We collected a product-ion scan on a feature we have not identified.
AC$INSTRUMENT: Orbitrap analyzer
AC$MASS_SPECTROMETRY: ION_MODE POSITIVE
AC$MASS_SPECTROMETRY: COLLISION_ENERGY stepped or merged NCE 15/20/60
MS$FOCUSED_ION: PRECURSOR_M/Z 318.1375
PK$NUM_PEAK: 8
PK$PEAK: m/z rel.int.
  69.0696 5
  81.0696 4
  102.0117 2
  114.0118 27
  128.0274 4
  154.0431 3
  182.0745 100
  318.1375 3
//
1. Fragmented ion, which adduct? [M+H]+
2. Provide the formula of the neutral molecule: C15H19N5OS
3. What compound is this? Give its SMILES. c1(N2CCC(COc3ccc(C4CC4)nn3)CC2)nncs1
